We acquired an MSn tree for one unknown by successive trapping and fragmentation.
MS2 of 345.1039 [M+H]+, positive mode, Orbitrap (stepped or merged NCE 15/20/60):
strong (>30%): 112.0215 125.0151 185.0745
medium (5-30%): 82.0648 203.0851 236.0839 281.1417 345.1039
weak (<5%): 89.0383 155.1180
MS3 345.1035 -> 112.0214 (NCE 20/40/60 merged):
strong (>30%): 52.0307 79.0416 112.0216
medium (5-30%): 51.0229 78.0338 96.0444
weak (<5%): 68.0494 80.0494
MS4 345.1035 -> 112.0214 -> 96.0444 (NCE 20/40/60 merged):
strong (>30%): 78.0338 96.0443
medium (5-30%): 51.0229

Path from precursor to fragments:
C15H22ClN2O3S+ -(C10H16ClNO3)-> C5H6NS+
formula: C15H21ClN2O3S
smiles: c1cc(Cl)ccc1CS(=O)(=O)N1CCC(C(=O)N(C)C)CC1
